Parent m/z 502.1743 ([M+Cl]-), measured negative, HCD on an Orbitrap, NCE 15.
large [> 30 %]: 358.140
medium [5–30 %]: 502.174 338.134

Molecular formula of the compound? C22H30FN3O7. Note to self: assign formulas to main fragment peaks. 358.140 C18H20N3O5-. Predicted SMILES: N(C(=O)C(NC(=O)OCc1ccccc1)C(C)C)C(C)C(=O)NC(CC(=O)OC)C(=O)CF.
